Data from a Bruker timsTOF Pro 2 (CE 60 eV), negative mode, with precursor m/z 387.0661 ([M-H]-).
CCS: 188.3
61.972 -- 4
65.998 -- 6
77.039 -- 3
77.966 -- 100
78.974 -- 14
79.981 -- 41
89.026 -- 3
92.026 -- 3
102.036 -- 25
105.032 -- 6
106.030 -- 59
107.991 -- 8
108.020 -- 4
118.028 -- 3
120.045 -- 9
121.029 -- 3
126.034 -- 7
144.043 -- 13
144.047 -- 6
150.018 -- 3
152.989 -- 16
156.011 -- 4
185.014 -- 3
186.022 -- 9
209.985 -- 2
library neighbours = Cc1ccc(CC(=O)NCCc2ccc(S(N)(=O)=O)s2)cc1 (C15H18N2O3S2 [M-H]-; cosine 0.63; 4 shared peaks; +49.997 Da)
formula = C18H16N2O6S
groups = ester, methoxy, sulfonamide, benzene ring
smiles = COc1ccc(C(=O)OCc2ncc(-c3ccccc3)o2)cc1S(N)(=O)=O
